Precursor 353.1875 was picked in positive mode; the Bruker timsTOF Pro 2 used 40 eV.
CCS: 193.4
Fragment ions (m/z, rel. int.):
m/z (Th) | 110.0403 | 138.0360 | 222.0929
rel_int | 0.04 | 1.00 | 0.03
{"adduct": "[M+H]+", "neutral_mass": "352.1798", "formula": "C18H25FN2O4", "fragments": "138.0360 C7H5FNO+, 110.0403 C6H5FN+", "smiles": "c1cc(NC(=O)CC(C)C)c(F)cc1C(=O)NC(C(=O)O)C(C)CC"}
